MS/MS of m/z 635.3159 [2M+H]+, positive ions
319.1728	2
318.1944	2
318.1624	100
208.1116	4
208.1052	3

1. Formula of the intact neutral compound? C17H20FN3O2
2. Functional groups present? methoxy, benzene ring, pyrrolidine, pyrimidine, aryl fluoride
3. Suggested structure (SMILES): c1(F)ccc(C2CCCN2c2cc(O)nc(COC)n2)c(C)c1
4. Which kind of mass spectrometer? Bruker timsTOF Pro 2
5. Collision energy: 40 eV
6. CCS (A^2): 232.9
